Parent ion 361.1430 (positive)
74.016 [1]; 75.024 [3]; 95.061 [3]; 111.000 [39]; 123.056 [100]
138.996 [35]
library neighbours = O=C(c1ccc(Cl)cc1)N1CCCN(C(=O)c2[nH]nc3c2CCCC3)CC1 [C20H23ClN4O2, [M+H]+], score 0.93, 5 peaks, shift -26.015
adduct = [M+H]+
candidate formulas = C18H21ClN4O2 (+1.2 ppm), C13H22Cl2N8 (+3.5 ppm), C13H29O7PS (-4.0 ppm), C14H25N4O3PS (-7.7 ppm); 92 CHNOPSFCl formulas within 10 ppm
formula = C18H21ClN4O2
groups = amide; benzene ring; pyrazole; aryl chloride
smiles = Cc1[nH]nc(C(=O)N2CCCN(C(=O)c3cccc(Cl)c3)CC2)c1C
instrument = Bruker timsTOF Pro 2
collision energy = 60 eV
ccs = 186.7
